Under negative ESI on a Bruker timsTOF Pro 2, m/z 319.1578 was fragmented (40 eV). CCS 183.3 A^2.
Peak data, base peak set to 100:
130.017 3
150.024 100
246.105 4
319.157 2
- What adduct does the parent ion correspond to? [M-H]-
- What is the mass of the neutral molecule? 320.1649
- Annotate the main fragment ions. 246.105 C13H13FN3O-, 150.024 C7H3FN2O-
- Neutral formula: C16H21FN4O2
- Predicted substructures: amide; tertiary amine; benzene ring; piperidine; aryl fluoride
- What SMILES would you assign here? CN(C)C(=O)CN1CCC(Nc2nc3c(F)cccc3o2)CC1
